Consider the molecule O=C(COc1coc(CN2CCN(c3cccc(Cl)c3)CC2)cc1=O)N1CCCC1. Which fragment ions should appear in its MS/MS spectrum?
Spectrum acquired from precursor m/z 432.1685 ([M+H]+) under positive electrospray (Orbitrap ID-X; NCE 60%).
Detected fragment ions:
pico 83.0491 intens. 380 <C5H7O+>, pico 109.0284 intens. 414 <C6H5O2+>, pico 111.0441 intens. 999 <C6H7O2+>, pico 166.0420 intens. 393 <C9H9ClN+>, pico 193.0528 intens. 434 <C10H10ClN2+>, pico 194.0607 intens. 655, pico 209.0843 intens. 360 <C11H14ClN2+>, pico 220.0766 intens. 864
